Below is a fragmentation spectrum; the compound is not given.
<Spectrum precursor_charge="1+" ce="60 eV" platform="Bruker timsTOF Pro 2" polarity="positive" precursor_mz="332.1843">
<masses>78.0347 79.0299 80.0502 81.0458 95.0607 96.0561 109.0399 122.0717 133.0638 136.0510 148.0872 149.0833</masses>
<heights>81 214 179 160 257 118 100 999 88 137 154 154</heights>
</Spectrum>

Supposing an [M+H]+ ion, M works out to 332.1843 - 1.0073 = 331.1770 Da.
Even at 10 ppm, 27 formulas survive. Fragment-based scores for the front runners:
C12H22FN7O3 +0.6 ppm, 100%
C13H26N5O3P -0.9 ppm, 100%
C15H21N7O2 +4.1 ppm, 100%
Result: C15H21N7O2 (+4.1 ppm, RDBE 9). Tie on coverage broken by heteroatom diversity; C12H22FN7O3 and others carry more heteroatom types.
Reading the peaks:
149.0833 C7H9N4+, loss of C8H13N3O2
148.0872 C8H10N3+, loss of C7H12N4O2
122.0717 C6H8N3+, loss of C9H14N4O2
95.0607 C5H7N2+, loss of C10H15N5O2
81.0458 C4H5N2+, loss of C11H17N5O2
80.0502 C5H6N+, loss of C10H16N6O2
79.0299 C4H3N2+, loss of C11H19N5O2
Rough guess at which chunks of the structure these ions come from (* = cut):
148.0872 *CCN(CC*)c1ncccn1
95.0607 *CCn1cc(*)cn1
81.0458 *c1ncccn1
79.0299 *c1ncccn1
All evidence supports C15H21N7O2 with the connectivity COCCn1cc(NC(=O)N2CCN(c3ncccn3)CC2)cn1.
